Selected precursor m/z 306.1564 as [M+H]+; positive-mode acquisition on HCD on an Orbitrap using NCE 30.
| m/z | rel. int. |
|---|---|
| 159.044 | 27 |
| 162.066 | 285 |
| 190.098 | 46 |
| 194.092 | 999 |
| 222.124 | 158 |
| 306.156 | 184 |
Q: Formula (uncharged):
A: C14H19N5O3
Q: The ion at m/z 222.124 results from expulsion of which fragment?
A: C3H4N2O
Q: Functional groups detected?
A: methoxy, pyrrolidine, pyrimidine
Q: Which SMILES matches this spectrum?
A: CCOc1cc(N2CC(OC)CC2c2nnc(C)o2)ncn1
